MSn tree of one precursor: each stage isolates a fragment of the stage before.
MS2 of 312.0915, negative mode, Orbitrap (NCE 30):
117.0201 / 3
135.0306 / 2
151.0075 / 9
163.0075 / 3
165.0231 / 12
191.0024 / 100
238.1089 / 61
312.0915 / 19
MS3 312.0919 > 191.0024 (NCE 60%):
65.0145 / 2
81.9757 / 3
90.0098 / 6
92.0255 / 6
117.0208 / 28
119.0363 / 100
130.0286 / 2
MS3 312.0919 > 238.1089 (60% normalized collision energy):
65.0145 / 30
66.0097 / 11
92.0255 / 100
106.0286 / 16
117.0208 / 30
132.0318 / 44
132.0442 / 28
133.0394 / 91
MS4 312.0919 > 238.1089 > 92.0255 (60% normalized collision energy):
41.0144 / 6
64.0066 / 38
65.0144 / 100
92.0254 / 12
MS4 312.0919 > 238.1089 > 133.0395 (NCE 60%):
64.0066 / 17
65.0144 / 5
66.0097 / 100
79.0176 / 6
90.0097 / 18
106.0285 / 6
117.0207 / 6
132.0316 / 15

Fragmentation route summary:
C15H14N5OS- -(C8H11N)-> C7H3N4OS-
- The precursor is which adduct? [M-H]-
- What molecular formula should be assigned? C15H15N5OS
- Structure, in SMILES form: Cc1cccc(C)c1NC(=O)CSc1ncnc2nc[nH]c12
